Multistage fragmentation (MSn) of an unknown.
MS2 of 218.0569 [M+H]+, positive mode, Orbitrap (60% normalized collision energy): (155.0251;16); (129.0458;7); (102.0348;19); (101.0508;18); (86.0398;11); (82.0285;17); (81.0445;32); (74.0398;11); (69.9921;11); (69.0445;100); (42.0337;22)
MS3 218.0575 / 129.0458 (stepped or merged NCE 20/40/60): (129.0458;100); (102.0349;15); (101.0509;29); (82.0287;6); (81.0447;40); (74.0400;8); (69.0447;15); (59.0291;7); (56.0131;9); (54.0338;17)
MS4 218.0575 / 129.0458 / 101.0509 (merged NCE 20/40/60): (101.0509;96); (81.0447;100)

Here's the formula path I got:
C7H9FN3O4+, minus C2H3NO3 gives C5H6FN2O+, minus CO gives C4H6FN2+
FORMULA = C7H8FN3O4
CLASS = Carboxylic acids and derivatives / Amino acids, peptides, and analogues
SMILES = NC(Cn1cc(F)c(=O)[nH]c1=O)C(=O)O
NAME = (S)-(-)-5-fluorowillardiine
